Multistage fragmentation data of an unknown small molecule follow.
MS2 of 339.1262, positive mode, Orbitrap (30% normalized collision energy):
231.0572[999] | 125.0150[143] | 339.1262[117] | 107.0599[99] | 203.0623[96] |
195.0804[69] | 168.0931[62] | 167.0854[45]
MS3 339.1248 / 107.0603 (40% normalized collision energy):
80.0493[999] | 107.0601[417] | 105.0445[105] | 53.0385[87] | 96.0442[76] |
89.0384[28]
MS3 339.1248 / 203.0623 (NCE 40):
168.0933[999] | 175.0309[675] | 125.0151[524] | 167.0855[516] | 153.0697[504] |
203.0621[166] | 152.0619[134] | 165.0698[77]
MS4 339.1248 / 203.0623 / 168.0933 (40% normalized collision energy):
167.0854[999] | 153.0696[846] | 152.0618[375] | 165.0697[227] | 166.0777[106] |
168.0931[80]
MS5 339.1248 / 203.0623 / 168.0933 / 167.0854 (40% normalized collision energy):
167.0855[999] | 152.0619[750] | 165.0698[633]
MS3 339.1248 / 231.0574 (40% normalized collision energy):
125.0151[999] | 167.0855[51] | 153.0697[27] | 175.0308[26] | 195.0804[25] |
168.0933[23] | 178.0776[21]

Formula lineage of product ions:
C20H20ClN2O+, minus C14H13ClO gives C6H7N2+
C20H20ClN2O+, minus C7H8N2O gives C13H12Cl+, minus Cl gives C13H12+, minus H gives C13H11+
C20H20ClN2O+, minus C6H8N2 gives C14H12ClO+
Q: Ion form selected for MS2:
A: [M+H]+
Q: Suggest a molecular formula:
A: C20H19ClN2O
Q: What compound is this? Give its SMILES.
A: Clc1ccc(COc2cccc(CNCc3ccccn3)c2)cc1
